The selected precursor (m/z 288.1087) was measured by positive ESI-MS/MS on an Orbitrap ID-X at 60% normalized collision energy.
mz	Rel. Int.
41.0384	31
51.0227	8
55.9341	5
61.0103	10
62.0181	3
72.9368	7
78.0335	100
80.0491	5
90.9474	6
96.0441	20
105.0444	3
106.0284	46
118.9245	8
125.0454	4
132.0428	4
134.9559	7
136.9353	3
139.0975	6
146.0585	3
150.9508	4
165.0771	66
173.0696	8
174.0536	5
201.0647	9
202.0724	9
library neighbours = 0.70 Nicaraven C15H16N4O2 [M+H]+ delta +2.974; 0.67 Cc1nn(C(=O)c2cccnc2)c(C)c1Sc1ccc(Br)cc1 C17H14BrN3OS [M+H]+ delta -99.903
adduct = [M+H]+
formula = C13H13N5O3
precursor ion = C13H14N5O3+
smiles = Cc1nnc(NC(=O)c2ccc(C(=O)O)nc2)n1C1CC1
